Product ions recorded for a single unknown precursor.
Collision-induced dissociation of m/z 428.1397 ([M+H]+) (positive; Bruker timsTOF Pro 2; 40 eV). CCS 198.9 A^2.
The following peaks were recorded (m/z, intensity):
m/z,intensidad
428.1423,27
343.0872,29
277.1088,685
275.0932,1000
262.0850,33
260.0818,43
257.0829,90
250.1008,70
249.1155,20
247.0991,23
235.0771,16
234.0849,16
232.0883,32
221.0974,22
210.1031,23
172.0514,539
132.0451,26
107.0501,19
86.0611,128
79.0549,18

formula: C20H21N5O4S
groups: amide; sulfonamide; benzene ring; pyridine; morpholine; pyrazole
smiles: Cc1ccc(NC(=O)c2cnn(-c3cccnc3)c2)cc1S(=O)(=O)N1CCOCC1
